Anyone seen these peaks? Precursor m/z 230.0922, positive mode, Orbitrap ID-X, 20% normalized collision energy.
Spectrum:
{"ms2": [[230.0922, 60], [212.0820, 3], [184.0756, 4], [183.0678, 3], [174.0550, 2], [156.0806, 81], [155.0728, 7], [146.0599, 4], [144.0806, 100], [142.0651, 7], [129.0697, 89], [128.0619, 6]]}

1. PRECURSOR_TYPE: [M+H]+
2. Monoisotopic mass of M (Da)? 229.0851
3. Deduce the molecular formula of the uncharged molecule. C12H11N3O2
4. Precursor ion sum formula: C12H12N3O2+
5. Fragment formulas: 212.0820 C12H10N3O+
6. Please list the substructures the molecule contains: carboxylic acid, benzene ring
7. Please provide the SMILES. c1(-n2nnc(C(=O)O)c2C2CC2)ccccc1
8. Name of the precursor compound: 5-cyclopropyl-1-phenyl-1H-1,2,3-triazole-4-carboxylic acid
